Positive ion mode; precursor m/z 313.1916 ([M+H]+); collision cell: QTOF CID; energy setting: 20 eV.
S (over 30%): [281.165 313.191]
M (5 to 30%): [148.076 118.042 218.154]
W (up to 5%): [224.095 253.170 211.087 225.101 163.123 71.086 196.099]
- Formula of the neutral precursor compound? C19H24N2O2
- Give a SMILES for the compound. COCc1ccc(C(=O)N(CC(C)(C)C)c2cccnc2)cc1
- So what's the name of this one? N-(2,2-dimethylpropyl)-4-(methoxymethyl)-N-(pyridin-3-yl)benzamide
